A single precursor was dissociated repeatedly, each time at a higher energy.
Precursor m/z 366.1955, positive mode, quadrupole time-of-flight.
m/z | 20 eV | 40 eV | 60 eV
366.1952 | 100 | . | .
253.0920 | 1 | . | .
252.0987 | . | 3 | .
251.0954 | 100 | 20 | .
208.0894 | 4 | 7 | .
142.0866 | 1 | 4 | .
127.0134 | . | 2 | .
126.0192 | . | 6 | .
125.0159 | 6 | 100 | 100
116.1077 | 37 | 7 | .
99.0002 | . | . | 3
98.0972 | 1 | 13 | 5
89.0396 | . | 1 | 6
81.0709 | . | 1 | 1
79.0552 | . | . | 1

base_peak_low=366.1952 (C19H29ClN3O2+); base_peak_high=125.0159 (C7H6Cl+)
Q: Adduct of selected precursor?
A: [M+H]+
Q: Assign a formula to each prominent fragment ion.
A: 251.0954 C13H16ClN2O+, 125.0159 C7H6Cl+, 116.1077 C6H14NO+, 98.0972 C6H12N+
Q: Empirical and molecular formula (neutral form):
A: C19H28ClN3O2
Q: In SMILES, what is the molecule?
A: CC(O)C1CCN(C(=O)NC2CCN(Cc3ccc(Cl)cc3)CC2)C1
